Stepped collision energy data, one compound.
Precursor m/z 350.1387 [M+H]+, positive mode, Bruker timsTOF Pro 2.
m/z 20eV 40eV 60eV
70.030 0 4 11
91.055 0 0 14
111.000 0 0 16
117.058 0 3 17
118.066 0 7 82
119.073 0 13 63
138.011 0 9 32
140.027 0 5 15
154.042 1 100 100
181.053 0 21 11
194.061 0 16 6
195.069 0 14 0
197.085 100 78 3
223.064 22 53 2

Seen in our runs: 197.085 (C10H14ClN2+) tops the low-energy scan, 154.042 (C8H9ClN+) tops the high-energy scan.
List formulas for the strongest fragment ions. 223.064 C11H12ClN2O+; 197.085 C10H14ClN2+; 195.069 C10H12ClN2+; 181.053 C9H10ClN2+; 154.042 C8H9ClN+; 140.027 C7H7ClN+; 138.011 C7H5ClN+; 119.073 C8H9N+. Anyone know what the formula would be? C16H20ClN5O2. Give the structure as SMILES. Cc1noc(CCNC(=O)N2CCN(c3ccccc3Cl)CC2)n1.
